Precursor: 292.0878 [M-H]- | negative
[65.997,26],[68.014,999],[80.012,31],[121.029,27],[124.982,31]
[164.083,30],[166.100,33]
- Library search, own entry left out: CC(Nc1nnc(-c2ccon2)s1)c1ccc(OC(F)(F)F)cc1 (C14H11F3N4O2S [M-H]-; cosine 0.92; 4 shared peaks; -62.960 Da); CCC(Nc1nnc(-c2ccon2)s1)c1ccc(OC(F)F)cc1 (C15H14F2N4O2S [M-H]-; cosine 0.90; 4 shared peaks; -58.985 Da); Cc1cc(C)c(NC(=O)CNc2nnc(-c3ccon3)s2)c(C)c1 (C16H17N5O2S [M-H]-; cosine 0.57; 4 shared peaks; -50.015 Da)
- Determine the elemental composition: C12H15N5O2S
- Structure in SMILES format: CC(C)N1CC(Nc2nnc(-c3ccon3)s2)CC1=O
- Instrument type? Bruker timsTOF Pro 2
- Collision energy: 40 eV
- Collision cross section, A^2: 171.6
